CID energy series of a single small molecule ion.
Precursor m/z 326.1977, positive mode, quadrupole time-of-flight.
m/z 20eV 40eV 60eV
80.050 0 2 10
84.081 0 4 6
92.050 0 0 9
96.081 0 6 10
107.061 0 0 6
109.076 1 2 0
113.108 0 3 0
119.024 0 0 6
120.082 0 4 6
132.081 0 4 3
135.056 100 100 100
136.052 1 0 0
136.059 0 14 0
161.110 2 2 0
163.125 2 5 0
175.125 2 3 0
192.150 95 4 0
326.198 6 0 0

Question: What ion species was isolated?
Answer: [M+H]+
Question: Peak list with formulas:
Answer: 192.150 C11H18N3+, 135.056 C7H7N2O+
Question: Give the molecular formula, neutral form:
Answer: C18H23N5O
Question: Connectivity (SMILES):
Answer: Cc1ccc(NC(=O)NCC2CCN(C)C2c2cccnc2)cn1
